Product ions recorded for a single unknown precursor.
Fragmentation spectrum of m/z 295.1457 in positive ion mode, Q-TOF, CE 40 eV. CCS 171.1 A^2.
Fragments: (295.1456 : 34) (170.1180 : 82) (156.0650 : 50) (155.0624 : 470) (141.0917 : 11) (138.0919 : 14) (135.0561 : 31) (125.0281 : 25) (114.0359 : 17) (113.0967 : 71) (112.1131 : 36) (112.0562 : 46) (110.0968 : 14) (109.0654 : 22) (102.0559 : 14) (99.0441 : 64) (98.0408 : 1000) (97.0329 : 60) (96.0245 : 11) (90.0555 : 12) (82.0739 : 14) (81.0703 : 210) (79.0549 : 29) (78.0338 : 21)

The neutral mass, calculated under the [M+H]+ assumption, is 295.1457 - 1.0073 = 294.1384 Da.
Only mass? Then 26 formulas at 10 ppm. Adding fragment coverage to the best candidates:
C8H19FN8OS -0.8 ppm, 97%
C15H19FN2O3 +1.5 ppm, 99%
C9H20FN6O2P +5.0 ppm, 98%
C8H16F2N8O2 +6.8 ppm, 98%
Formula C15H19FN2O3 matches the most product ion signal (+1.5 ppm, 7 rings plus double bonds).
Consistent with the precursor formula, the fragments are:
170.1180 C9H16NO2+, loss of C6H4FNO
155.0624 C7H8FN2O+, loss of C8H12O2
113.0967 C7H13O+, loss of C8H7FN2O2
112.1131 C7H14N+, loss of C8H6FNO3
98.0408 C5H5FN+, loss of C10H15NO3
97.0329 C5H4FN+, loss of C10H16NO3
81.0703 C6H9+, loss of C9H11FN2O3
Bond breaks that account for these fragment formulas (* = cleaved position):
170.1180 *N(C)C1(C(=O)OC)CCCCC1
155.0624 *N(C)C(=O)c1ccncc1F
113.0967 *C(=O)C1(*)CCCCC1
112.1131 *N(C)C1(*)CCCCC1
The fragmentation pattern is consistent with COC(=O)C1(N(C)C(=O)c2ccncc2F)CCCCC1, formula C15H19FN2O3.
